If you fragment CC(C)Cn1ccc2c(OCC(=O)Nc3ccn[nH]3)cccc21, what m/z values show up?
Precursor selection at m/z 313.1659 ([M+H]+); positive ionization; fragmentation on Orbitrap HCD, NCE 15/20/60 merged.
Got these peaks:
big peaks [30-100%]: [295.1552 [C17H19N4O+]]
mid-size peaks [5-30%]: [57.0696 [C4H9+] 83.0474 [C3H5N3+] 84.0553 [C3H6N3+] 96.0552 [C4H6N3+] 118.0647 [C8H8N+] 132.0439 [C8H6NO+] 134.0596 [C8H8NO+] 146.0595 [C9H8NO+] 184.0627 [C11H8N2O+] 199.1224 [C13H15N2+] 200.1066 [C13H14NO+] 202.1223 [C13H16NO+] 227.1177 [C14H15N2O+] 230.1175 [C14H16NO2+] 245.1283 [C14H17N2O2+]]
